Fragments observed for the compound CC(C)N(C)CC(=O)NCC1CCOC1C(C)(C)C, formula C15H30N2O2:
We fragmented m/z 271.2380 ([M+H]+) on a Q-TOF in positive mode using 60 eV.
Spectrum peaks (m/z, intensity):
[79.054, 95] = C6H7+
[81.071, 177] = C6H9+
[85.063, 25] = C5H9O+
[86.097, 1000] = C5H12N+
[95.085, 27] = C7H11+
[140.142, 43] = C9H18N+
CCS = 171.4
